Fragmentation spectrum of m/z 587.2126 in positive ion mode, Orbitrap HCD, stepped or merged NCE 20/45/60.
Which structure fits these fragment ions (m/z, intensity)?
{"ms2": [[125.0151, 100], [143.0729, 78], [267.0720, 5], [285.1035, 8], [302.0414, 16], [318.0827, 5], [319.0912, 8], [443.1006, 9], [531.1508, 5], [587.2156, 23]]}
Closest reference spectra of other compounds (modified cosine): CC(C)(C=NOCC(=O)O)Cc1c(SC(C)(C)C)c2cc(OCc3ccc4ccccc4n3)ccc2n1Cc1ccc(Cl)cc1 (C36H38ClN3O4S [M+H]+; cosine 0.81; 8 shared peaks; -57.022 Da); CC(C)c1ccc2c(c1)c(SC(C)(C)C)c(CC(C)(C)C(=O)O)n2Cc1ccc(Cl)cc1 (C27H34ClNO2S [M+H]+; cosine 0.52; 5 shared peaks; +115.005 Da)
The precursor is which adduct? [M+H]+
How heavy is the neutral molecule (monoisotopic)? 586.2057
Elemental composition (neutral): C34H35ClN2O3S
Label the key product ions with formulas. 531.1508 C30H28ClN2O3S+, 143.0729 C10H9N+, 125.0151 C7H6Cl+
Compound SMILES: c1cc2ccccc2nc1COc1ccc2c(c1)c(SC(C)(C)C)c(CC(C)(C)C(=O)O)n2Cc1ccc(Cl)cc1
Can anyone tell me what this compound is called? Quiflapon
